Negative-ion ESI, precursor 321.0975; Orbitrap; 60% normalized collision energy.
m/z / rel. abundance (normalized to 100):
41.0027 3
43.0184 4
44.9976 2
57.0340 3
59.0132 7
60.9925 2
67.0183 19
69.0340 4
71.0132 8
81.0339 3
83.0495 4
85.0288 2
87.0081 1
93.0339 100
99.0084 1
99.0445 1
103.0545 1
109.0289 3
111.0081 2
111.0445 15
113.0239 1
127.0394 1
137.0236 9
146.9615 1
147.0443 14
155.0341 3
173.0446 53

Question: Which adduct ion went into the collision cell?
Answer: [M-H]-
Question: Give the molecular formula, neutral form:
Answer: C16H18O7
Question: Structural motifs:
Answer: carboxylic acid, ester, alcohol, benzene ring
Question: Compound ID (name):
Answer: 4-O-Cinnamoylquinic acid
Question: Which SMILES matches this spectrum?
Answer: O=C(C=Cc1ccccc1)OC1C(O)CC(O)(C(=O)O)CC1O
